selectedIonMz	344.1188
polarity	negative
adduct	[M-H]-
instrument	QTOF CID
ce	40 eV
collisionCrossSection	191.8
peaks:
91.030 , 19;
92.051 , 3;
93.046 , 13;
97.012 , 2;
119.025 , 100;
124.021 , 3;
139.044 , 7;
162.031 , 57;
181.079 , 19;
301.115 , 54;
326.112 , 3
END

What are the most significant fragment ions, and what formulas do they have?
301.115 C15H17N4OS-; 162.031 C7H4N3O2-; 119.025 C6H3N2O-
Neutral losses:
CHNO (isocyanic acid) to 301.115
Formula:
C16H19N5O2S
Total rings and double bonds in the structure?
10
Which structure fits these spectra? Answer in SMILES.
NC(=O)c1cccc(NC(=O)N2CCN(Cc3ccsc3)CC2)n1
